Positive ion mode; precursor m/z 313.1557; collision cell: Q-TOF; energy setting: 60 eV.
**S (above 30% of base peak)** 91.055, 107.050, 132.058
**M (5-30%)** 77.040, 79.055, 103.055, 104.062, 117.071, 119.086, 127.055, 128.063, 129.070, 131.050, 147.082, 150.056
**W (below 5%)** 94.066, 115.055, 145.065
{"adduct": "[M+H]+", "candidate_formulas": "C11H26ClN4O2P (+0.7 ppm), C15H27ClF2S (-1.9 ppm), C17H25ClO3 (-2.6 ppm), C18H20N2O3 (+3.3 ppm), C16H17FN6 (-4.6 ppm); 37 CHNOPSFCl formulas within 10 ppm", "formula": "C18H20N2O3", "fragments": "150.056 C8H8NO2+; 132.058 C9H8O+; 131.050 C9H7O+; 128.063 C10H8+; 107.050 C7H7O+; 91.055 C7H7+; 79.055 C6H7+; 77.040 C6H5+", "smiles": "C1CCc2c(C(=O)NC3CCc4ccccc4OC3)noc2C1"}
